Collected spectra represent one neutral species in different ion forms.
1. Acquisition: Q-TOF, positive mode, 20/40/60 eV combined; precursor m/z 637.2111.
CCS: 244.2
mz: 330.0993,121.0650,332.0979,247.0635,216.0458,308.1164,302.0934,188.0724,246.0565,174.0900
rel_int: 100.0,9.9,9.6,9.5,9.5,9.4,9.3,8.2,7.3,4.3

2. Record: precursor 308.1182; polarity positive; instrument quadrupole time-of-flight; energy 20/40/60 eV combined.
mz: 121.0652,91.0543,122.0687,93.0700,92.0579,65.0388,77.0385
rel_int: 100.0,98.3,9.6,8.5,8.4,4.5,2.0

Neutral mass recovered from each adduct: 307.1109 from 637.2111 as [2M+Na]+; 307.1109 from 308.1182 as [M+H]+.
- What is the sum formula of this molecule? C13H17N5O2S
- Peak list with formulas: from the [2M+Na]+ precursor, 330.0993 C13H17N5NaO2S+, 216.0458 C10H11NNaOS+, 174.0900 C9H13NNaO+, 121.0650 C8H9O+
- Structure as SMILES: C(=O)(CSc1nnnn1C)N(C)Cc1ccccc1OC
